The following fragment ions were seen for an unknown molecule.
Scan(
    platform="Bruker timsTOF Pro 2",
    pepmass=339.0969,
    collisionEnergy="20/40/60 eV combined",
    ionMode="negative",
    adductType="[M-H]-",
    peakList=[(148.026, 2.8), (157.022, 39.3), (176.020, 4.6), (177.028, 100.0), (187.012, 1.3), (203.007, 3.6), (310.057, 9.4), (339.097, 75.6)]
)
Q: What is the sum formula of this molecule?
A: C16H15F3N2O3
Q: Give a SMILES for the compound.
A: CCOC(C(=O)Nc1cc(C(F)(F)F)c[nH]c1=O)c1ccccc1
